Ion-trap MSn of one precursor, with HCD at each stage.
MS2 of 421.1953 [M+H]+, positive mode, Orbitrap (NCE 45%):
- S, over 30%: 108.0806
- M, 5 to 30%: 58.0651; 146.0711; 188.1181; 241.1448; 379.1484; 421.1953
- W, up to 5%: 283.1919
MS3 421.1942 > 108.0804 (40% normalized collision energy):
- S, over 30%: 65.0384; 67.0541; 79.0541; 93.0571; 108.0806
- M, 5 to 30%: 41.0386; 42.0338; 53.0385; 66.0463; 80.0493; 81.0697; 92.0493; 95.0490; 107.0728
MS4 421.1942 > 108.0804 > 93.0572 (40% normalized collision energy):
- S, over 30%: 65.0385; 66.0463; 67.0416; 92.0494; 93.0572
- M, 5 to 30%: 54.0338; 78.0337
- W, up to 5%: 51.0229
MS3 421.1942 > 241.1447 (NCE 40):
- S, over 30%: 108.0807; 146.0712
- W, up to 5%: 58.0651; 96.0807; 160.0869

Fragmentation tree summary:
C20H24F3N6O+ -(C13H14F3N5O)-> C7H10N+ -(CH3)-> C6H7N+
C20H24F3N6O+ -(C6H7F3N2O)-> C14H17N4+
Formula	C20H23F3N6O
Smiles	CC(C)n1c(N2CC3CN(Cc4nnc(C(F)(F)F)o4)CC3C2)nc2ccccc21
